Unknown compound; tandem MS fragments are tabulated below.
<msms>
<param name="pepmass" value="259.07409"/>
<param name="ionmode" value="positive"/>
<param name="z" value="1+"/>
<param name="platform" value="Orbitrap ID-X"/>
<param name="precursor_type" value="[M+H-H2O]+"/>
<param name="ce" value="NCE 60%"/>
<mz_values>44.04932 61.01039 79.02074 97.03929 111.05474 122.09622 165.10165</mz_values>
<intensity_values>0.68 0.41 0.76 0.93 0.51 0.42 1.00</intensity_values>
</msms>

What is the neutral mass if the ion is [M+H-H2O]+? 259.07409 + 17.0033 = 276.0774 Da.
Note: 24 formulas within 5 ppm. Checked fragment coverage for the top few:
C12H13N4O2P -0.8 ppm, 54%
C11H9FN6O2 +1.0 ppm, 45%
C10H16N2O5S -2.2 ppm, 100%
C8H10F2N6O3 -3.1 ppm, 45%
C9H14FN4O3P -5.0 ppm, 75%
C9H14FN4O3P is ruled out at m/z 79.02074, a fragment that C10H16N2O5S explains as C2H7OS+.
Final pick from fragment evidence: C10H16N2O5S, at -2.2 ppm, RDBE 4.
Proposed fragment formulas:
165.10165 C9H13N2O+, loss of CH2O3S
122.09622 C8H12N+, loss of C2H3NO4S
111.05474 C5H7N2O+, loss of C5H8O3S
97.03929 C4H5N2O+, loss of C6H10O3S
79.02074 C2H7OS+, loss of C8H8N2O3
61.01039 C2H5S+, loss of C8H10N2O4
44.04932 C2H6N+, loss of C8H9NO4S
Annotated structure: Biotin sulfone (C10H16N2O5S), O=C(O)CCCCC1C2NC(=O)NC2CS1(=O)=O
What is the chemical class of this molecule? Biotin and derivatives
